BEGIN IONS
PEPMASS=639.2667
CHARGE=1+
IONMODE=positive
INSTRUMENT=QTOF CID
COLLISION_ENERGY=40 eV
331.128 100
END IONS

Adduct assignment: [2M+Na]+. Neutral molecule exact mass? 308.1386. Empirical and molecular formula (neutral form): C16H16N6O.
